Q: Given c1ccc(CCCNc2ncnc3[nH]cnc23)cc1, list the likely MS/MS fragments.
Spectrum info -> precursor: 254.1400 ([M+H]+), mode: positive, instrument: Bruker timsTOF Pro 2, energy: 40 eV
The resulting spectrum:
91.055(100) (C7H7+),136.062(28) (C5H6N5+),119.036(13) (C5H3N4+),135.054(6) (C5H5N5+),254.140(6) (C14H16N5+),
94.040(2)
